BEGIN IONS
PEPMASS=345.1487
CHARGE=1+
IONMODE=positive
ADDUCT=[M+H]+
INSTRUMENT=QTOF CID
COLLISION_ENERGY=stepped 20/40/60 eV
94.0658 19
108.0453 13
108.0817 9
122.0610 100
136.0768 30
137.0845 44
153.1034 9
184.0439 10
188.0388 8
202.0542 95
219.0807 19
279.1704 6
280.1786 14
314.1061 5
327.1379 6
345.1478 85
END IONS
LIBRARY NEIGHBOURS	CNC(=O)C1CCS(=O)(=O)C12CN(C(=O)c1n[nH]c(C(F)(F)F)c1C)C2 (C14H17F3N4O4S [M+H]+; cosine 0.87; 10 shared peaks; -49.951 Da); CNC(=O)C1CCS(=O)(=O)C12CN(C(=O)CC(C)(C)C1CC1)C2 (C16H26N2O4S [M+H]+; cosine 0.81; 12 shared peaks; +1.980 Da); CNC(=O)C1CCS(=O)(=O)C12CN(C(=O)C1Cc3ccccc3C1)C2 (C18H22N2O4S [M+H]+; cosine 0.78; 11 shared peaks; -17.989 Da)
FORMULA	C15H24N2O5S
SMILES	CNC(=O)C1CCS(=O)(=O)C12CN(C(=O)C1(O)CC(C)(C)C1)C2
